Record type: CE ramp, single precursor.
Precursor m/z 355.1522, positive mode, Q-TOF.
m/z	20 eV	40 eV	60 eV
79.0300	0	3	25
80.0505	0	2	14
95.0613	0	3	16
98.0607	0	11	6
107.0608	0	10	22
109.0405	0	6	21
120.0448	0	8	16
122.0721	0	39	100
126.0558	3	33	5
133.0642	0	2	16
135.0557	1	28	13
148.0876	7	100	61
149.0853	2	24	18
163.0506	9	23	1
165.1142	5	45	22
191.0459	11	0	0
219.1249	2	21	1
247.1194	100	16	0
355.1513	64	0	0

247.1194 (C12H15N4O2+) dominates at low energy and 122.0721 (C6H8N3+) at high energy.
Adduct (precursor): [M+H]+
Main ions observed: 247.1194 C12H15N4O2+, 219.1249 C11H15N4O+, 191.0459 C9H7N2O3+, 165.1142 C8H13N4+, 163.0506 C8H7N2O2+, 148.0876 C8H10N3+, 135.0557 C7H7N2O+, 122.0721 C6H8N3+
What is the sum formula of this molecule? C17H18N6O3
Translate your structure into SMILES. O=C(CCc1nc(-c2ccoc2)no1)N1CCN(c2cnccn2)CC1
